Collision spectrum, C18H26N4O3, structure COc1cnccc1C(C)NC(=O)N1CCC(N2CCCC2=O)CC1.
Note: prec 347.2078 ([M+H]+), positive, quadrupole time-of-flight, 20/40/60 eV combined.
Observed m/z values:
84.082:7;86.061:10;95.038:3;96.082:5;106.066:13;
108.045:2;120.045:6;124.077:30;136.076:59;152.108:10;
164.059:6;167.083:10;169.135:23;179.083:21;195.114:83;
212.140:5;347.208:100
CCS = 182.0
